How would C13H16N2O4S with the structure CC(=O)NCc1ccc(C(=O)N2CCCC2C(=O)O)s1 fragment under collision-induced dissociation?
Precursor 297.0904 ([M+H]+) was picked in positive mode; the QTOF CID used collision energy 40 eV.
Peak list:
dominant [> 30 %]: 112.0222 [C5H6NS+] / 182.0275 [C8H8NO2S+]
intermediate [5–30 %]: 78.0345 [C5H4N+] / 110.9903 [C5H3OS+] / 140.0169 [C6H6NOS+]
minor [≤ 5 %]: 97.0113 [C5H5S+] / 154.0328 [C7H8NOS+]
CCS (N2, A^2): 168.2
